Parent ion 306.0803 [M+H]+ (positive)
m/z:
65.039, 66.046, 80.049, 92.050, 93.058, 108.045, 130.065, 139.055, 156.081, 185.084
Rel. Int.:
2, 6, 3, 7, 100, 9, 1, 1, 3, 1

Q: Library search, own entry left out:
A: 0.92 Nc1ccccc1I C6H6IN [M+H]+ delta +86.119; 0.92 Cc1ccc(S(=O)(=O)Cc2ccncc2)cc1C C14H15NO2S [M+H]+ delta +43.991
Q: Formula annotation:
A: C15H15NO4S
Q: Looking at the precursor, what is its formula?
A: C15H16NO4S+
Q: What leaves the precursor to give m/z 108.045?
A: C9H10O3S
Q: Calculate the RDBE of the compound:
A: 9
Q: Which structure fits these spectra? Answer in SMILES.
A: CC(=O)Nc1ccc(Oc2ccc(S(C)(=O)=O)cc2)cc1
Q: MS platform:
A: Bruker timsTOF Pro 2
Q: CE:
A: 60 eV
Q: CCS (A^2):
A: 183.0
